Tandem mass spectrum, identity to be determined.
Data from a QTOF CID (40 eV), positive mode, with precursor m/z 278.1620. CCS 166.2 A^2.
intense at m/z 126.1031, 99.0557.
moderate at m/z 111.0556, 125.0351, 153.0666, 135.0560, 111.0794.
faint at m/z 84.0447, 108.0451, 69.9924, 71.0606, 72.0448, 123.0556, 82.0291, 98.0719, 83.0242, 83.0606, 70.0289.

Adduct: [M+H]+
Formula: C13H19N5O2
Smiles: CCc1nc(CC)n(CCC(=O)Nc2cc(C)on2)n1
